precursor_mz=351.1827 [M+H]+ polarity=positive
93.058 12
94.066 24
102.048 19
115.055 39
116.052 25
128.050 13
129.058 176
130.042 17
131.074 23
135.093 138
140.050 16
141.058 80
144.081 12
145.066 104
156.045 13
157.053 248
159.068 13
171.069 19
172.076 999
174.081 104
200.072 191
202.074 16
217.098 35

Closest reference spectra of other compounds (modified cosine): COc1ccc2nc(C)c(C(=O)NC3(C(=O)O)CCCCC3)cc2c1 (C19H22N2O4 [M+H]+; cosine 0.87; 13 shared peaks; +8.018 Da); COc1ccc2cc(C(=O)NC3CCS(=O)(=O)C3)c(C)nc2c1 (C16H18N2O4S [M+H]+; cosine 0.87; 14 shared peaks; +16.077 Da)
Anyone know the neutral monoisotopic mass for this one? 350.1743
Candidate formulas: C20H22N4O2 (+3.3 ppm), C17H32ClO3P (-6.7 ppm), C15H22F4N4O (+7.0 ppm), C17H28F2O3S (+7.7 ppm), C10H26N10S2 (-8.3 ppm); 43 CHNOPSFCl formulas within 10 ppm
Q: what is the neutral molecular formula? C20H22N4O2
What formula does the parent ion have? C20H23N4O2+
Give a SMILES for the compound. C1Cc2c(cnn2C)C(NC(=O)c2cc3ccc(OC)cc3nc2C)C1
Which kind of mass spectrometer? Bruker timsTOF Pro 2
Collision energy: 60 eV
CCS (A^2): 193.3
